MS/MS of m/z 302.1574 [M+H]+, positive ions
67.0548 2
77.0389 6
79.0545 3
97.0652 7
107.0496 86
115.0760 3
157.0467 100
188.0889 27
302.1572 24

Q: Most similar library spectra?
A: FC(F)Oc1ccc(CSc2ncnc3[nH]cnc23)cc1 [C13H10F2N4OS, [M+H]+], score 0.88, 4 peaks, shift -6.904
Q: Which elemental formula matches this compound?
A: C15H21F2NO3
Q: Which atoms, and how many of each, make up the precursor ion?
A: C15H22F2NO3+
Q: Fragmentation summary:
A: 188.0889 C9H12F2NO+, 157.0467 C8H7F2O+, 107.0496 C7H7O+
Q: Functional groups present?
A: alcohol, tertiary amine, benzene ring
Q: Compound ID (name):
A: [4-({[4-(difluoromethoxy)phenyl]methyl}(methyl)amino)oxan-4-yl]methanol
Q: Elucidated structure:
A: C1(CO)(N(C)Cc2ccc(OC(F)F)cc2)CCOCC1
Q: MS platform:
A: Bruker timsTOF Pro 2
Q: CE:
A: 20/40/60 eV combined
Q: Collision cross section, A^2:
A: 169.3
